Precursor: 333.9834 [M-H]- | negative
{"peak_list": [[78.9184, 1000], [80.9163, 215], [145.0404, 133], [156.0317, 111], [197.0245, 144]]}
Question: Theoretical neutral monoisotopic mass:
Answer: 334.9906
Question: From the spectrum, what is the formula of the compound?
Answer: C13H10BrN3O3
Question: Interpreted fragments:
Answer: 78.9184 Br-
Question: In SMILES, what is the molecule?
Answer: c1cc(-c2noc(-c3cc(CC)[nH]c(=O)c3)n2)oc1Br
Question: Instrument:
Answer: Bruker timsTOF Pro 2
Question: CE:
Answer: 60 eV
Question: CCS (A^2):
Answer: 174.4
